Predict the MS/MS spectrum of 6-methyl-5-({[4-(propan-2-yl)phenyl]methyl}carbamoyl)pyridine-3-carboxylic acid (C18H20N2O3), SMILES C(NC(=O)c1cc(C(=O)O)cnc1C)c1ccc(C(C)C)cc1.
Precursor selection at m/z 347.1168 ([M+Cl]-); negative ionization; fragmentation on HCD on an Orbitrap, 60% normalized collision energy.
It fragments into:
m/z: 41.9981 | rel: 100; m/z: 92.0501 | rel: 21; m/z: 135.0559 | rel: 42
